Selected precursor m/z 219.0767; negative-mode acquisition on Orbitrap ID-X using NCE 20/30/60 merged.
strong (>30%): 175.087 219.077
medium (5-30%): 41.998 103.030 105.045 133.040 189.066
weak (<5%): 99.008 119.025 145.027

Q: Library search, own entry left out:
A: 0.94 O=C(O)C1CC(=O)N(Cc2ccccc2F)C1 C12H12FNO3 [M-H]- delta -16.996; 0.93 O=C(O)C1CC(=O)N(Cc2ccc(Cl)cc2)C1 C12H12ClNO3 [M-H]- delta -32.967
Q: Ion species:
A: [M-H]-
Q: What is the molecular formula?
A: C11H12N2O3
Q: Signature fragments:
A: 41.998 = cyanate
Q: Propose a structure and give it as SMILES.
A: O=C(O)C1CC(=O)N(Cc2cccnc2)C1
